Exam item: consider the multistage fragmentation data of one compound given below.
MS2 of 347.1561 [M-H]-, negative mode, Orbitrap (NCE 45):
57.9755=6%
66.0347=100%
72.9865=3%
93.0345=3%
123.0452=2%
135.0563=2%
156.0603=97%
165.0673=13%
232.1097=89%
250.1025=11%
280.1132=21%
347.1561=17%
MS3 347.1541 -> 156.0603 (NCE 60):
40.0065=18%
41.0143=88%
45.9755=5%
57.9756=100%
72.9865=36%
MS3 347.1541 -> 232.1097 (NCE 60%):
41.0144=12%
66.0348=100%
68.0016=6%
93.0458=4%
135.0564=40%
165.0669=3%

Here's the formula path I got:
C17H23N4O2S- -(C11H13NO2)-> C6H10N3S-
1. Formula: C17H24N4O2S
2. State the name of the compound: EiM08-38804
3. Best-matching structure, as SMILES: CC(C)Cc1nnc(NC(=O)CC2(n3cccc3)CCOCC2)s1
